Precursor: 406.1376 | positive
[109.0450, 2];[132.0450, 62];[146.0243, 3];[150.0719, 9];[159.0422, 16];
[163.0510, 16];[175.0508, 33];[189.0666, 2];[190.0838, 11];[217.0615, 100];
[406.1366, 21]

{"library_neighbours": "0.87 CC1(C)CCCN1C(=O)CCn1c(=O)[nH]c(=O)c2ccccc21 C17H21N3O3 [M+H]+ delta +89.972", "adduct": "[M+H]+", "neutral_mass": "405.1300", "candidate_formulas": "C15H24FN5O3S2 (-0.3 ppm), C20H18F3N3O3 (+0.7 ppm), C13H26F2N3O5PS (+1.1 ppm), C17H25ClF5NS (-3.2 ppm), C13H21FN7O5P (-5.6 ppm); 152 CHNOPSFCl formulas within 10 ppm", "formula": "C20H18F3N3O3", "fragments": "217.0615 C11H9N2O3+; 190.0838 C9H11F3N+; 159.0422 C8H6F3+; 150.0719 C9H9FN+", "rdbe": "12", "smiles": "CN(Cc1ccccc1C(F)(F)F)C(=O)CCn1c(=O)[nH]c(=O)c2ccccc21", "instrument": "Bruker timsTOF Pro 2", "collision_energy": "stepped 20/40/60 eV", "ccs": "186.0"}
